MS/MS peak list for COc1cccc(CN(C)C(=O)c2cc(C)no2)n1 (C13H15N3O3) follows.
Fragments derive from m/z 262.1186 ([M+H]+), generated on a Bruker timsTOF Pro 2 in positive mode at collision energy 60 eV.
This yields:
65.039 11, 67.055 5, 77.039 52 [C6H5+], 78.034 8 [C5H4N+], 79.042 100 [C5H5N+], 80.026 2, 81.034 3, 82.029 8 [C4H4NO+], 92.050 16 [C6H6N+], 93.057 13 [C6H7N+], 94.066 21 [C6H8N+], 95.049 3, 106.029 3 [C6H4NO+], 107.037 36 [C6H5NO+], 122.061 9 [C7H8NO+]
CCS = 157.7
